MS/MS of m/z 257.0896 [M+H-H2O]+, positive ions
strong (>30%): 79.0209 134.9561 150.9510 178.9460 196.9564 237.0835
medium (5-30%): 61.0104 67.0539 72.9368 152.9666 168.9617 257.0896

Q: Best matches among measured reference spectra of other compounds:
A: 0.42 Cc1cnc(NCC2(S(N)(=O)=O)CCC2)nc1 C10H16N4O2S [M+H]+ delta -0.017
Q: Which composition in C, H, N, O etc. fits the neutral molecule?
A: C12H13F3N2O2
Q: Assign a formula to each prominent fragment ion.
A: 237.0835 C12H11F2N2O+, 67.0539 C5H7+
Q: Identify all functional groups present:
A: carboxylic acid; pyridine; pyrrolidine; trifluoromethyl
Q: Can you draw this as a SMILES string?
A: CC1CN(c2ncccc2C(F)(F)F)CC1C(=O)O
Q: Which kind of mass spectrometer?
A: Orbitrap ID-X
Q: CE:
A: stepped or merged NCE 20/30/60
